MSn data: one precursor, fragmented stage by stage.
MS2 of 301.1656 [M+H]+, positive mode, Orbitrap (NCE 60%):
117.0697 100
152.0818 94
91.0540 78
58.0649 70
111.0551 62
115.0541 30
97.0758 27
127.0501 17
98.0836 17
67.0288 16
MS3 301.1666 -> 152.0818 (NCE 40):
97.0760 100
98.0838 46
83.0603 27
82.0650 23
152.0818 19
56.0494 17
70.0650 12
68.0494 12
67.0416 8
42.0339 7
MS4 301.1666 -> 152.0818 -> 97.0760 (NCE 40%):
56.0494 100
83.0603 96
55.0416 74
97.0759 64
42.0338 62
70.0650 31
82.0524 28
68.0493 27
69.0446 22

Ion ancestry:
C16H21N4O2+ -(C9H11NO)-> C7H10N3O+ -(C2HNO)-> C5H9N2+
1. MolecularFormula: C16H20N4O2
2. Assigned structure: Cc1nonc1C(=O)N1CCN(C)C(Cc2ccccc2)C1
